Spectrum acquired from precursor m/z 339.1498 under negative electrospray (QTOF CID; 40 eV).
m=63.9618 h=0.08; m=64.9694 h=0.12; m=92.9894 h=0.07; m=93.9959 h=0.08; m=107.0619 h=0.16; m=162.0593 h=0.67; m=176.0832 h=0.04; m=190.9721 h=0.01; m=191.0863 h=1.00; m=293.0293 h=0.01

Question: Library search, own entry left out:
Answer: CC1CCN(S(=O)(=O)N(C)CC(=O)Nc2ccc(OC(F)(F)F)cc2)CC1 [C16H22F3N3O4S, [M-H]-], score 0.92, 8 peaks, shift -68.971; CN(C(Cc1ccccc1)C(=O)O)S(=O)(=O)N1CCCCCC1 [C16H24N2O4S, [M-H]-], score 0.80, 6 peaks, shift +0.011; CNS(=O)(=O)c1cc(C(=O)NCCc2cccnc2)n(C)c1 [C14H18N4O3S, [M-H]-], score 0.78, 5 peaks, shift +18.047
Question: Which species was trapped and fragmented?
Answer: [M-H]-
Question: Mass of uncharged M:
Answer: 340.1569
Question: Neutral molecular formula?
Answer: C15H24N4O3S
Question: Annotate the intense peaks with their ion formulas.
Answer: 162.0593 C6H12NO2S-, 107.0619 C6H7N2-, 64.9694 HO2S-
Question: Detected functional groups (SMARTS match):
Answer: amide; sulfonamide; pyridine; piperidine
Question: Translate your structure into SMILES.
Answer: Cc1cccc(NC(=O)CN(C)S(=O)(=O)N2CCCC(C)C2)n1
